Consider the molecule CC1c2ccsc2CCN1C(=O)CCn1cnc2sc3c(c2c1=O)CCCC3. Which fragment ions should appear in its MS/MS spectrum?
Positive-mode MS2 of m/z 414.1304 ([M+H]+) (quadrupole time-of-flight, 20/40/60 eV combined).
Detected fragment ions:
- >30%: 414.1321,208.0784,137.0423,261.0700,207.0594
- 5-30%: 164.0534,97.0111,154.0691,103.0547,136.0226
- <5%: 135.0266,125.0425
